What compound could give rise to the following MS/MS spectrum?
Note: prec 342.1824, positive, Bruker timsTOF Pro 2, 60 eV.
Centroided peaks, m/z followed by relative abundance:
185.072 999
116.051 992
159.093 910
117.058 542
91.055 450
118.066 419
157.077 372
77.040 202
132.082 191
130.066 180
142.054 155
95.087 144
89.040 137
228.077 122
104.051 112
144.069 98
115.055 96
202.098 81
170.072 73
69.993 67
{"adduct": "[M+H]+", "formula": "C19H23N3O3", "smiles": "Cn1nc(-c2ccccc2)cc1C(=O)NC1CCCCCC1C(=O)O", "name": "rac-(1R,2S)-2-(1-methyl-3-phenyl-1H-pyrazole-5-amido)cycloheptane-1-carboxylic acid"}
